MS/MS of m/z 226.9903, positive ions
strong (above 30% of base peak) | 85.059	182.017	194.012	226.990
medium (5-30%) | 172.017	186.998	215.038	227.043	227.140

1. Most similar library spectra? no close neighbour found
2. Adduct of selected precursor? [M+Na]+
3. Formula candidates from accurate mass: C7H9O3PS (+0.4 ppm), C6H5FN2O3S (+2.9 ppm), C3H10Cl2N4S (+3.7 ppm); 7 CHNOPSFCl formulas within 5 ppm
4. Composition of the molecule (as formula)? C7H9O3PS
5. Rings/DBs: 4
6. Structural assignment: CP(C)(=O)c1ccc(C(=O)O)s1
7. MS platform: Orbitrap ID-X
8. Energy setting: NCE 15%
